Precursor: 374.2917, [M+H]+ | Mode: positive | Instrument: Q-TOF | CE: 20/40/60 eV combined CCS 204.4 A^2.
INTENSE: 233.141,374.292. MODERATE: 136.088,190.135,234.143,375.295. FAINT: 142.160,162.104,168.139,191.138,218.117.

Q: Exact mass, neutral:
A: 373.2842
Q: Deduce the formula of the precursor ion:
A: C21H36N5O+
Q: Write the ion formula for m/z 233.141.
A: C12H17N4O+
Q: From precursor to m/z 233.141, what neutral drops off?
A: C9H19N
Q: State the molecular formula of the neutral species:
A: C21H35N5O
Q: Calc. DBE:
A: 7
Q: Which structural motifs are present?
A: aniline nitrogen, urea, piperidine, pyrimidine
Q: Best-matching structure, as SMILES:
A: C1CC(NC(=O)N2CCCC(CC(C)C)C2)CCN1c1cc(CC)ncn1
